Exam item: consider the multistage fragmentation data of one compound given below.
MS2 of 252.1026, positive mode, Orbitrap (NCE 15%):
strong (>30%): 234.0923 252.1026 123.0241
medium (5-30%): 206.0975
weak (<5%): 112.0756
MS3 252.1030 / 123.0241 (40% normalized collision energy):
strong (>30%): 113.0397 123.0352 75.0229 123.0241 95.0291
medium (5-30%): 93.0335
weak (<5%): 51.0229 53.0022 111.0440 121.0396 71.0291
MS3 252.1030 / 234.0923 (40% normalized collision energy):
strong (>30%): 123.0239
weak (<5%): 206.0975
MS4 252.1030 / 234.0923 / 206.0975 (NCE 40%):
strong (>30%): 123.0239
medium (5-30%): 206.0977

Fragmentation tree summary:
C13H15FNO3+, minus C6H11NO2 gives C7H4FO+
C13H15FNO3+, minus H2O gives C13H13FNO2+, minus CO gives C12H13FNO+
Question: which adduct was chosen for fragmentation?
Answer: [M+H]+
Question: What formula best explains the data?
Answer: C13H14FNO3
Question: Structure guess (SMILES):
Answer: O=C(O)C1CCCN(C(=O)c2ccccc2F)C1
